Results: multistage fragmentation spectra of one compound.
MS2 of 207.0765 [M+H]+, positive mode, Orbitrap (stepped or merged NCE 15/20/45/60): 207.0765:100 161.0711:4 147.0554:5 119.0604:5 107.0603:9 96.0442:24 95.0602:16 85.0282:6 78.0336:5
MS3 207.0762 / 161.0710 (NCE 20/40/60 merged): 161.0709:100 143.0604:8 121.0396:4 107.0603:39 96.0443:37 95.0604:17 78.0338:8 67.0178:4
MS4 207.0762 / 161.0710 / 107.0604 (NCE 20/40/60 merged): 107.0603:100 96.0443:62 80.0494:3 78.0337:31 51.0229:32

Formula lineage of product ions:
C10H11N2O3+, minus CH2O2 gives C9H9N2O+, minus C3H2O gives C6H7N2+
Formula	C10H10N2O3
Smiles	CC1(C(=O)O)CC(=O)N=C2C=CC=CN21
